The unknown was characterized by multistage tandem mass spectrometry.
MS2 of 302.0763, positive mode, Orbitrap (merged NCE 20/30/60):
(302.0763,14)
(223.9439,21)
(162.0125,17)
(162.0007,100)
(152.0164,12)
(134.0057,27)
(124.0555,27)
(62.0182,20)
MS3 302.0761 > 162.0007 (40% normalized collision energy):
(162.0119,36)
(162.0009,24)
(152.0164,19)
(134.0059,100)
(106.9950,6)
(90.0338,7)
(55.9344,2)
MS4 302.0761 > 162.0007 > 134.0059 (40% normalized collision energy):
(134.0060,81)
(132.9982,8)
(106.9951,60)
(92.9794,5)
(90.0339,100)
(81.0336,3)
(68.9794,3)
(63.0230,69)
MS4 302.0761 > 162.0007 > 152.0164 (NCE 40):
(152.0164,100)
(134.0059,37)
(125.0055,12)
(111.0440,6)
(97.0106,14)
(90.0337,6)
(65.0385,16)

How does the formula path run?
C15H13FN3OS+ -(C7H9FN2)-> C8H4NOS+ -(CO)-> C7H4NS+
{"adduct": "[M+H]+", "formula": "C15H12FN3OS", "smiles": "CC(NC(=O)c1ccc2ncsc2c1)c1ncccc1F"}
